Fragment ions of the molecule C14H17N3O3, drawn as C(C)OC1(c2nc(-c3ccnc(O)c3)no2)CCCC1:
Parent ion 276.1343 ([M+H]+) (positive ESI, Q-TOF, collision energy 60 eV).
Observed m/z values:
LARGE (above 30% of base peak): 103.0295 121.0401 137.0350. MEDIUM (5-30%): 67.0548 75.0107 76.0183 85.0652 91.0293 119.0245 146.0358. SMALL (below 5%): 118.0402 164.0453.
CCS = 173.3
